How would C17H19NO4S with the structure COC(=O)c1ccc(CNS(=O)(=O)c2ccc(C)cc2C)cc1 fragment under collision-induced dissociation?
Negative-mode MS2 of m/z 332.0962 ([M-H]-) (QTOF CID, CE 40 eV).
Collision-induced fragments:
# INTENSE [> 30 %]
105.0712, 135.0449, 169.0327
# MODERATE [5–30 %]
63.9632, 120.0225, 332.0939
# FAINT [≤ 5 %]
76.0320, 121.0658, 130.0659, 134.0368, 134.0414
